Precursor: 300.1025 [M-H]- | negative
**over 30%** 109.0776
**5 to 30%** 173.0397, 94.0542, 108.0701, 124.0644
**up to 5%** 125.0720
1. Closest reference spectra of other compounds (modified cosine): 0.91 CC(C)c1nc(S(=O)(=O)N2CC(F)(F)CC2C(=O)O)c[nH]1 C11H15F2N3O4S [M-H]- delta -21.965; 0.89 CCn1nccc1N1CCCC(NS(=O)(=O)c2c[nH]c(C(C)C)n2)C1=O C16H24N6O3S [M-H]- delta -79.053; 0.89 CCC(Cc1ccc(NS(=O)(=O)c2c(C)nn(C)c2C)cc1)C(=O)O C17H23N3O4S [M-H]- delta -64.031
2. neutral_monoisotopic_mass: 301.1096
3. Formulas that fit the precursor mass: C12H19N3O4S (+0.5 ppm), C11H21ClFNO5 (+1.8 ppm), C13H15N7S (-3.9 ppm), C12H22ClF2NOS (+6.3 ppm); 42 CHNOPSFCl formulas within 10 ppm
4. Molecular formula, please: C12H19N3O4S
5. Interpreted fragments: 173.0397 C6H9N2O2S-, 109.0776 C6H9N2-, 108.0701 C6H8N2-, 94.0542 C5H6N2-
6. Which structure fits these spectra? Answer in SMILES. CC(C)c1nc(S(=O)(=O)N2C(C)CCC2C(=O)O)c[nH]1
7. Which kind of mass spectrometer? Bruker timsTOF Pro 2
8. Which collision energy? 40 eV
9. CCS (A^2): 164.6
